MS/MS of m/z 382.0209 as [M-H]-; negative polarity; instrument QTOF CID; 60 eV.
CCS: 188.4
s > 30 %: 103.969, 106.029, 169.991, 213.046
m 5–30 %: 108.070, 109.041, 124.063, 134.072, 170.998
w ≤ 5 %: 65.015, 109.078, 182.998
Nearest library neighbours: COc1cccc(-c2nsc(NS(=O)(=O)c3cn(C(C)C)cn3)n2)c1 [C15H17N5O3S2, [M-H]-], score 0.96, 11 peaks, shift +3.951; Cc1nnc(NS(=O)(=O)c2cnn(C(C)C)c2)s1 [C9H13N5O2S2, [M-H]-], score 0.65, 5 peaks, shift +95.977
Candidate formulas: C14H14ClN5O2S2 (+1.1 ppm), C13H10ClN5O7 (+3.4 ppm), C21H15Cl2NS (-5.4 ppm), C9H3F6N9O2 (-8.4 ppm); 176 CHNOPSFCl formulas within 10 ppm
Identify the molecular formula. C14H14ClN5O2S2
Which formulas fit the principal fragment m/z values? 109.078 C6H9N2-; 108.070 C6H8N2-
Structural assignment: CC(C)n1cnc(S(=O)(=O)Nc2nc(-c3ccccc3Cl)ns2)c1
